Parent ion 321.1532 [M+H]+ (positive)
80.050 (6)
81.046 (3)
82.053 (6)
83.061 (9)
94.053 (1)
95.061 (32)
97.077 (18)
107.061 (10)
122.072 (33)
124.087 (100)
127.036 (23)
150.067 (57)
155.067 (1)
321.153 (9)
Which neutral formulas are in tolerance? C11H16N10O2 (+0.5 ppm), C16H18F2N4O (+3.3 ppm), C15H20N4O4 (-7.9 ppm), C11H21FN6O2S (+8.9 ppm); 34 CHNOPSFCl formulas within 10 ppm
What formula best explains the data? C16H18F2N4O
Annotate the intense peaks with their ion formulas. 150.067 C7H8N3O+, 127.036 C7H5F2+, 124.087 C6H10N3+, 97.077 C5H9N2+, 83.061 C4H7N2+
Output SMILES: CCC(NC(=O)NCc1ccnc(C)n1)c1cc(F)ccc1F
MS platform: Bruker timsTOF Pro 2
Collision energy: 20/40/60 eV combined
CCS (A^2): 178.8
